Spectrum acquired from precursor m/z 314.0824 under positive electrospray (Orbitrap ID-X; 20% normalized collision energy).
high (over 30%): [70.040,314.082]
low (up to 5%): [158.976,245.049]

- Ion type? [M+H]+
- Formula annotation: C14H17Cl2N3O
- Fragment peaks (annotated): 158.976 C7H5Cl2+, 70.040 C2H4N3+
- Which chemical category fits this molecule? Halobenzenes
- List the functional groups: alcohol; benzene ring; aryl chloride
- Structure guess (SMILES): CCCCC(O)(Cn1cncn1)c1ccc(Cl)cc1Cl
- Name: Hexaconazole
